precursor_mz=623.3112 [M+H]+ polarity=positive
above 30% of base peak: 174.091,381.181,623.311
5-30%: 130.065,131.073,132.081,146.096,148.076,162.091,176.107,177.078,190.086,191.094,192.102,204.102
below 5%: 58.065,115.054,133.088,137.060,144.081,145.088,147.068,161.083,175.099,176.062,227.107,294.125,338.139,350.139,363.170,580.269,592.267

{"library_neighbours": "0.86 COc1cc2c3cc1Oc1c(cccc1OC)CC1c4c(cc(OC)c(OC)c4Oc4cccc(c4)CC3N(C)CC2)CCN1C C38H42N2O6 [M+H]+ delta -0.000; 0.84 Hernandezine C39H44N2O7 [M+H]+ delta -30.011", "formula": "C38H42N2O6", "smiles": "COc1ccc2cc1Oc1ccc(cc1)CC1c3cc(c(OC)cc3CCN1C)Oc1c(OC)c(OC)cc3c1C(C2)N(C)CC3", "name": "Pheanthine", "instrument": "Orbitrap ID-X, MSn scans merged into one pseudo-MS2", "collision_energy": "merged NCE 20/40/45/60"}
